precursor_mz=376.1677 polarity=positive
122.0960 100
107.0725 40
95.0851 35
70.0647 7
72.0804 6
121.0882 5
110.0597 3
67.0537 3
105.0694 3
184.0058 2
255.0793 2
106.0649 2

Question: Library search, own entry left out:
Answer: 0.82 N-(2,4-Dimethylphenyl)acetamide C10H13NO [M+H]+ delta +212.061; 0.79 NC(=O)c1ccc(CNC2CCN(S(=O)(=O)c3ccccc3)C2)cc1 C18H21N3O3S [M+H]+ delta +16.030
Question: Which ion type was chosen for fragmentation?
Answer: [M+H]+
Question: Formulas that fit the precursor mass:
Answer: C14H26ClN7OS (-1.0 ppm), C16H29ClF3NOS (-1.7 ppm), C17H24F3N3OS (+3.2 ppm), C19H25N3O3S (-3.3 ppm), C15H21N9OS (+3.9 ppm); 41 CHNOPSFCl formulas within 5 ppm
Question: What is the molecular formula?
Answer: C19H25N3O3S
Question: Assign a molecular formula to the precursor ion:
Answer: C19H26N3O3S+
Question: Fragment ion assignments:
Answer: 122.0960 C8H12N+; 121.0882 C8H11N+; 107.0725 C7H9N+; 72.0804 C4H10N+; 70.0647 C4H8N+
Question: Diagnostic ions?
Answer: 70.0647 = pyrrolinium (proline/pyrrolidine immonium)
Question: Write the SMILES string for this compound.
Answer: O=C(Nc1cccc(C)c1C)c1[nH]c(C)c(S(=O)(=O)N2CCCC2)c1C
Question: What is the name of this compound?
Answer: N-(2,3-DIMETHYLPHENYL)-3,5-DIMETHYL-4-(PYRROLIDINE-1-SULFONYL)-1H-PYRROLE-2-CARBOXAMIDE
Question: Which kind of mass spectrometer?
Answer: Orbitrap ID-X
Question: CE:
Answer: NCE 60
